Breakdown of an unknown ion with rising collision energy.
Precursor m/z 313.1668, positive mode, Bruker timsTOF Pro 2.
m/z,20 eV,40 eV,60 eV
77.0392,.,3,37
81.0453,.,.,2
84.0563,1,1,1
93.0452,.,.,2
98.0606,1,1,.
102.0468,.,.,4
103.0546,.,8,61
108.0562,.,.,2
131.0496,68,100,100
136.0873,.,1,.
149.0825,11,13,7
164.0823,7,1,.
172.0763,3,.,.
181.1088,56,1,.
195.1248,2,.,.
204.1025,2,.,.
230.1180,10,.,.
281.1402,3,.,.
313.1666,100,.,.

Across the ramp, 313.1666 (C17H21N4O2+) is the base peak at the low end and 131.0496 (C9H7O+) at the high end.
Adduct: [M+H]+
Fragments: 181.1088 C8H13N4O+; 149.0825 C7H9N4+; 131.0496 C9H7O+; 103.0546 C8H7+; 77.0392 C6H5+
Formula: C17H20N4O2
Smiles: COC1CC(c2nc(C)n[nH]2)N(Cc2coc3ccccc23)C1
